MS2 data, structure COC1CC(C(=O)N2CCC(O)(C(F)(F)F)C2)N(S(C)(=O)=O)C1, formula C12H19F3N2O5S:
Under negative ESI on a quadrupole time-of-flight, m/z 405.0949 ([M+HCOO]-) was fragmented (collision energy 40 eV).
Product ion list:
63.9615 47
78.9851 469
93.9961 37
134.9987 93
150.0233 209
179.0825 106
191.0255 57
204.0341 81
206.0480 25
209.0930 22
211.1089 999
289.0870 83
Collision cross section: 179.4
